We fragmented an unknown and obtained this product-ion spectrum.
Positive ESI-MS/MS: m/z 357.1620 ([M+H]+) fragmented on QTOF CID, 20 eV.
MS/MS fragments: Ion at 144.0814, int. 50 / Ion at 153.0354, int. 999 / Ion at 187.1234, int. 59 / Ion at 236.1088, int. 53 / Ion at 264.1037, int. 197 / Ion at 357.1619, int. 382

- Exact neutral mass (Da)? 356.1536
- Which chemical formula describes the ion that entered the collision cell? C20H22FN2O3+
- Note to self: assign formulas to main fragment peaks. 264.1037 C14H15FNO3+; 187.1234 C12H15N2+; 153.0354 C8H6FO2+
- Identify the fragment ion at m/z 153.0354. C8H6FO2+
- Proposed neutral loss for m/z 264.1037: C6H7N
- Proposed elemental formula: C20H21FN2O3
- Degrees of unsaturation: 11
- Moieties: amide; methoxy; benzene ring; piperidine; aryl fluoride
- Assigned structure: COc1ccc(C(=O)N2CCCC(C(=O)Nc3ccccc3)C2)cc1F
